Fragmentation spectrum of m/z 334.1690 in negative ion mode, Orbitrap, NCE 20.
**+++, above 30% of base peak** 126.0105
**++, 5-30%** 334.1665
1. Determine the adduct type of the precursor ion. [M-H]-
2. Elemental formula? C18H26ClN3O
3. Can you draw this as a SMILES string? O=C(NCC1CCN(C2CCCC2)CC1)Nc1ccccc1Cl
